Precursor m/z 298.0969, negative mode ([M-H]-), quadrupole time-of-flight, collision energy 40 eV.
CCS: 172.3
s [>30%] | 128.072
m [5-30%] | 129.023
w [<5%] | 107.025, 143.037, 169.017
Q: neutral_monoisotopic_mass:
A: 299.1037
Q: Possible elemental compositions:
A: C13H18ClN3O3 (+1.7 ppm), C11H14F5N3O (-5.1 ppm), C8H18FN5O4S (-7.3 ppm), C13H21Cl2F2N (+7.6 ppm), C14H21NO2S2 (+9.4 ppm); 34 CHNOPSFCl formulas within 10 ppm
Q: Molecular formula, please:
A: C13H18ClN3O3
Q: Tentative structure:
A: C(C(=O)NC(C)(C(=O)O)C1CC1)n1nc(C)c(Cl)c1C
